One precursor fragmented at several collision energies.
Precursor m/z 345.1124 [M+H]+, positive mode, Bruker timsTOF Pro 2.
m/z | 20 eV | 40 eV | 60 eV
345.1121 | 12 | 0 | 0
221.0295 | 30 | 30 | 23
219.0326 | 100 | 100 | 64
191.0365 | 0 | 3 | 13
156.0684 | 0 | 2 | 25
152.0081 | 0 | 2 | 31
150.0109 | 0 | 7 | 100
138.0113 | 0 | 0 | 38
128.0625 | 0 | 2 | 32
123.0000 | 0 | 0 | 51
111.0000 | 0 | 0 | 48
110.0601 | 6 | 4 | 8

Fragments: 219.0326 C11H8ClN2O+, 191.0365 C10H8ClN2+, 156.0684 C10H8N2+, 111.0000 C6H4Cl+
Formula: C17H17ClN4O2
Smiles: Cc1nn(-c2ccc(Cl)cc2)cc1C(=O)NCc1nc(C)c(C)o1
